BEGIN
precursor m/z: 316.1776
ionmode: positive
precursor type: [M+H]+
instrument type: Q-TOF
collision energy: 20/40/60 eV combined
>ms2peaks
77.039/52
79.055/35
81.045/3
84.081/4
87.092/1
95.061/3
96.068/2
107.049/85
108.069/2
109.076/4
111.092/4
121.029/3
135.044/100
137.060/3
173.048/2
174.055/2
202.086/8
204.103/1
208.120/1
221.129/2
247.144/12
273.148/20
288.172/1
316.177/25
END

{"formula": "C16H21N5O2", "smiles": "CN(C)C1CN(C(=O)c2ccoc2C2CC2)CC1n1ccnn1"}
